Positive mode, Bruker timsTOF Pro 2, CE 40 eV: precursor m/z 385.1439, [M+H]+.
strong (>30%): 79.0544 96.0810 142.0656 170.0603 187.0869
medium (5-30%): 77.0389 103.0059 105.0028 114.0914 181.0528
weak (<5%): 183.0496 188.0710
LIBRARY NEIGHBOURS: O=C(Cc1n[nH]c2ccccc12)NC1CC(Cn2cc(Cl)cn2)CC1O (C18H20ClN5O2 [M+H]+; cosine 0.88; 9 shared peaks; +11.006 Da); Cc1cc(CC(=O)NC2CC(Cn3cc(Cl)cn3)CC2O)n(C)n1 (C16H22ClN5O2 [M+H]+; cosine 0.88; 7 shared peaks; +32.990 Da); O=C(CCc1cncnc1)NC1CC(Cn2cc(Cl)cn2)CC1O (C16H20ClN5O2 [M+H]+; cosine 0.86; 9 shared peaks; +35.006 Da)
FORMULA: C20H21ClN4O2
PRECURSOR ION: C20H22ClN4O2+
FRAGMENTS: 187.0869 C11H11N2O+; 170.0603 C11H8NO+; 142.0656 C10H8N+; 114.0914 C6H12NO+; 103.0059 C3H4ClN2+; 96.0810 C6H10N+; 79.0544 C6H7+; 77.0389 C6H5+
GROUPS: amide; alcohol; benzene ring; pyridine; pyrazole; aryl chloride
SMILES: O=C(Cc1ccc2cccnc2c1)NC1CC(Cn2cc(Cl)cn2)CC1O
